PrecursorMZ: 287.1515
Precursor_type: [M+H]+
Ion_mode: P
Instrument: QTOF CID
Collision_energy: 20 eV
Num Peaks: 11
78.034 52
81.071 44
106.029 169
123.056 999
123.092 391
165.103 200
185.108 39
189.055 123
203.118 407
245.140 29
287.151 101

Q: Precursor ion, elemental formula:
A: C15H19N4O2+
Q: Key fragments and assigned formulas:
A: 203.118 C12H15N2O+; 123.092 C7H11N2+; 123.056 C6H7N2O+
Q: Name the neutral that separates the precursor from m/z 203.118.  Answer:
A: C3H4N2O
Q: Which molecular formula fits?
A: C15H18N4O2
Q: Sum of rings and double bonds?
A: 9
Q: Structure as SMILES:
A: Cc1nc(C2(NC(=O)c3ccccn3)CCCCC2)no1
Q: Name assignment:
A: N-[1-(5-methyl-1,2,4-oxadiazol-3-yl)cyclohexyl]pyridine-2-carboxamide
